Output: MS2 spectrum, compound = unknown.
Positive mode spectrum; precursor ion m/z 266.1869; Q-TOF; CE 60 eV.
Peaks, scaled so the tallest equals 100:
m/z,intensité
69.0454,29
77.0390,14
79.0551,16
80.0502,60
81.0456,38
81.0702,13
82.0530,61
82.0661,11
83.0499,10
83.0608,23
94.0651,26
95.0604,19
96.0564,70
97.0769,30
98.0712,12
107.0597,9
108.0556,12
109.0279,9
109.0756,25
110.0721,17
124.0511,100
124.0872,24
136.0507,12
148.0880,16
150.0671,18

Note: [M+H]+ assumed; M = 266.1869 - 1.0073 = 265.1796 Da.
10 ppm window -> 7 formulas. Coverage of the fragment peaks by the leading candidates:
C7H23N9S -0.3 ppm, 27%
C14H23N3O2 +2.2 ppm, 100%
C7H20FN9O +8.1 ppm, 33%
Looks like C14H23N3O2 is the answer: fragments fit, +2.2 ppm, RDBE 5.
Observed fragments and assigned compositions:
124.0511 C5H6N3O+, loss of C9H18O
109.0756 C6H9N2+, loss of C8H15NO2
96.0564 C4H6N3+, loss of C10H18O2
94.0651 C6H8N+, loss of C8H16N2O2
82.0530 C4H6N2+, loss of C10H18NO2
81.0456 C4H5N2+, loss of C10H19NO2
80.0502 C5H6N+, loss of C9H18N2O2
The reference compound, CC(C)c1nn(C)cc1NC(=O)C1CCCOC1C, has the formula C14H23N3O2.
